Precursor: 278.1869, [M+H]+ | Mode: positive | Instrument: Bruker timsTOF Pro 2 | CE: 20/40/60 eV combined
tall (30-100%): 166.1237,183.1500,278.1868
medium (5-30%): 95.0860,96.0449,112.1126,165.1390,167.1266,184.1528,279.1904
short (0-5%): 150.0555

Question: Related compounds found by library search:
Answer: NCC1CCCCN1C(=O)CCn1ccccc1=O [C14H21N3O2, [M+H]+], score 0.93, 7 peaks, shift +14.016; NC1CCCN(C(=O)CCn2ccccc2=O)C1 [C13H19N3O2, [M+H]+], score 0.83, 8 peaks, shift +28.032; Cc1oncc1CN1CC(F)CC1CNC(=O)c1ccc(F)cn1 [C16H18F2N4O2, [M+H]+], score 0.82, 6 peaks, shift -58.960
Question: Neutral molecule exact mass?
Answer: 277.1790
Question: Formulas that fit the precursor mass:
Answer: C12H24FN3O3 (-2.0 ppm), C15H23N3O2 (+2.2 ppm), C13H28NO3P (-3.8 ppm), C14H28ClNO2 (-4.4 ppm), C8H20FN9O (+7.7 ppm); 7 CHNOPSFCl formulas within 10 ppm
Question: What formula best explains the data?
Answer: C15H23N3O2
Question: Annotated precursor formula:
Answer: C15H24N3O2+
Question: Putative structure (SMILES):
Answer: CC1CCCN(C(=O)CCn2ccccc2=O)C1CN
Question: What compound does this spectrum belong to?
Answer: 1-{3-[2-(aminomethyl)-3-methylpiperidin-1-yl]-3-oxopropyl}-1,2-dihydropyridin-2-one
